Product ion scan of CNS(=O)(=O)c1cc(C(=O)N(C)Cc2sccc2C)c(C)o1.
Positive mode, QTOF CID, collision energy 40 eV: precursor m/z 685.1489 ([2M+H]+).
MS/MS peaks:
m/z | 111.027 | 202.018 | 219.048 | 250.091
I | 0.47 | 1.00 | 0.08 | 0.05
annotation | C6H7S+ | C7H8NO4S+ | C12H11O2S+ | C13H16NO2S+
CCS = 247.1
